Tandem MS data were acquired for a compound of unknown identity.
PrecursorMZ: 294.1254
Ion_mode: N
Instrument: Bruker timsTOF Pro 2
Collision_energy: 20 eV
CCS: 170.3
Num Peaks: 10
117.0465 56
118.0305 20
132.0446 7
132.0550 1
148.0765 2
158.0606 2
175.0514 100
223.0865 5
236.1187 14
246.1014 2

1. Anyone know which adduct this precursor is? [M-H]-
2. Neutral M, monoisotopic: 295.1321
3. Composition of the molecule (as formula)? C17H17N3O2
4. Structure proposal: CNC(=O)COc1ccccc1CNc1ccc(C#N)cc1
